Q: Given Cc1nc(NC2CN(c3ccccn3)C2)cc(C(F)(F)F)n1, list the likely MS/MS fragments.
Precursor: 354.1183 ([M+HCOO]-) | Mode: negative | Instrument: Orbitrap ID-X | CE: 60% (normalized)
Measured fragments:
+++ 30-100%: 175.0476; 93.0450; 202.0584
++ 5-30%: 200.0426; 176.0430; 149.0321; 44.9976; 142.0401
+ 0-5%: 162.0460; 182.0523
